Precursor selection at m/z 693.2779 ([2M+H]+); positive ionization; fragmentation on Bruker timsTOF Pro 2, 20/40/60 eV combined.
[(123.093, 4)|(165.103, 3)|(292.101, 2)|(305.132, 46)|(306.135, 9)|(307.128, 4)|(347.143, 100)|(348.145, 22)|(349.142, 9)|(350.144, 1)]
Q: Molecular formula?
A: C18H22N2O3S
Q: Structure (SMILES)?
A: c1(C(C)Nc2cccc(N(C)C(C)=O)c2)ccc(S(C)(=O)=O)cc1
